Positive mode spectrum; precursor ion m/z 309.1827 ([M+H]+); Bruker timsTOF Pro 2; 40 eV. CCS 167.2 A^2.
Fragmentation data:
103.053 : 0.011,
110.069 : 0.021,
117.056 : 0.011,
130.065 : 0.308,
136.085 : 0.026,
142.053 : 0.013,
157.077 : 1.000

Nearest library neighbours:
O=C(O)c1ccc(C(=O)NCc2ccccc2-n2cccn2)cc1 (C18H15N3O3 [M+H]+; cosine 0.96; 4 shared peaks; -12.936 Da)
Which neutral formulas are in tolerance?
C15H29ClO4 (0.0 ppm), C17H20N6 (+1.6 ppm), C13H28N2O4S (-5.0 ppm), C11H22F2N6O2 (-5.9 ppm), C12H26FN4O2P (-7.5 ppm); 22 CHNOPSFCl formulas within 10 ppm
Elemental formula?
C17H20N6
Fragment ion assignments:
157.077 C10H9N2+
Assigned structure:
Cc1cc(N2CCN(Cc3nc4ccccc4[nH]3)CC2)ncn1
